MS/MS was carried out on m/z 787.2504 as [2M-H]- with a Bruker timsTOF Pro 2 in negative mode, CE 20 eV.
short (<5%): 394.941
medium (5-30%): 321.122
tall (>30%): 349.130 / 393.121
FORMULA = C20H18N4O5
FRAGMENTS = 393.121 C20H17N4O5-; 349.130 C19H17N4O3-
RDBE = 14
SMILES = Cc1c(C(=O)NC(C(=O)O)c2ccccc2)nnn1-c1ccc2c(c1)OCCO2
